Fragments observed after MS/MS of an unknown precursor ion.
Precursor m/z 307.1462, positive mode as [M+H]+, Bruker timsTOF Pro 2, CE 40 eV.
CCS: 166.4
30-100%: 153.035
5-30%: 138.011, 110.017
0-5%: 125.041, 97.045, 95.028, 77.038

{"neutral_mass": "306.1380", "formula": "C16H19FN2O3", "smiles": "COc1cccc(F)c1C(=O)N1CCCC2C(=O)N(C)CC21", "name": "(4aR,7aS)-1-(2-fluoro-6-methoxybenzoyl)-6-methyl-octahydro-1H-pyrrolo[3,4-b]pyridin-5-one"}
